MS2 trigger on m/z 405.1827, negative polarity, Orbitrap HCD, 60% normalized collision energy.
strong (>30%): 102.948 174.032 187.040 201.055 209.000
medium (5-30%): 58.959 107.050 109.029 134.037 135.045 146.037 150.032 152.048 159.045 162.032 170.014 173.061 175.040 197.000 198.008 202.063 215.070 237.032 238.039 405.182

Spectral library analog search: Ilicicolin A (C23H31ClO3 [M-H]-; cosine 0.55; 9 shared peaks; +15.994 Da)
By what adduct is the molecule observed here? [M-H]-
State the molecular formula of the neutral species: C23H31ClO4
Fragment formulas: 215.070 C13H11O3-; 201.055 C12H9O3-; 198.008 C9H7ClO3-; 197.000 C9H6ClO3-; 187.040 C11H7O3-; 162.032 C9H6O3-; 134.037 C8H6O2-; 107.050 C7H7O-
Q: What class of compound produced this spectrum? Carbonyl compounds
What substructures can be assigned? ketone; aldehyde; phenol; benzene ring; aryl chloride
Title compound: Ilicicolin C
Propose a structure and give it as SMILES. CC(=CCc1c(O)c(Cl)c(C)c(C=O)c1O)CCC1(C)C(C)CCC(=O)C1C
